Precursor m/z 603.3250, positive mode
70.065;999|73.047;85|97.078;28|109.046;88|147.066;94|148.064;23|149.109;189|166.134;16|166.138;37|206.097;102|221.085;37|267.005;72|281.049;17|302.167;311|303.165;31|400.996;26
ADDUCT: [2M+H]+
FORMULA: C17H20FN3O
FRAGMENTS: 302.167 C17H21FN3O+, 206.097 C12H13FNO+, 70.065 C4H8N+
SMILES: Cc1n[nH]c(C)c1C1CCCN1C(=O)Cc1cccc(F)c1
NAME: 1-[2-(3,5-dimethyl-1H-pyrazol-4-yl)pyrrolidin-1-yl]-2-(3-fluorophenyl)ethan-1-one
INSTRUMENT: Bruker timsTOF Pro 2
COLLISION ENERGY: 60 eV
CCS: 231.5
